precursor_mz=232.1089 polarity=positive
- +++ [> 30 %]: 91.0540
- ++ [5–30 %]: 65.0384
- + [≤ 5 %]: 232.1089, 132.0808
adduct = [M+H]+
formula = C12H13N3O2
precursor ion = C12H14N3O2+
diagnostic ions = 91.0540 = benzyl/tropylium
class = Benzene and substituted derivatives
smiles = Cc1cc(C(=O)NNCc2ccccc2)no1
name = isocarboxazid
instrument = Orbitrap ID-X
collision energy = merged NCE 15/20/60
